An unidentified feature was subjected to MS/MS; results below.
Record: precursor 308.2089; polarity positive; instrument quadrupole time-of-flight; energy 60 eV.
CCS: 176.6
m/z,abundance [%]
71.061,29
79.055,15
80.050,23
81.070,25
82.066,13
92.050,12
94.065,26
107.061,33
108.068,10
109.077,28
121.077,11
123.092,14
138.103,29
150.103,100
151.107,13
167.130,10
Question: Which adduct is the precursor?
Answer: [M+H]+
Question: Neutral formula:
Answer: C15H25N5O2
Question: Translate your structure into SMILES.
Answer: Cc1cc(CNC(=O)NC2(CO)CCCC2)nc(N(C)C)n1
